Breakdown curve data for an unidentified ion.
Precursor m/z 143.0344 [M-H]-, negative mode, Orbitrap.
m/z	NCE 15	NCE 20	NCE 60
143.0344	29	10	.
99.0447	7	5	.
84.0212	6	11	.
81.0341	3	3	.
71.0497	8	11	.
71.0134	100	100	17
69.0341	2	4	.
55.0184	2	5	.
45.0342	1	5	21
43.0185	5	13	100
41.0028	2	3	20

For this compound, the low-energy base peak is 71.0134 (C3H3O2-) and the high-energy base peak is 43.0185 (C2H3O-).
FORMULA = C6H8O4
CLASS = Lipids and lipid-like molecules > Fatty Acyls > Fatty acid esters
NP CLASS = Fatty acids; Fatty esters; Wax monoesters
NAME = Monoethyl
SMILES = CCOC(=O)C=CC(=O)O
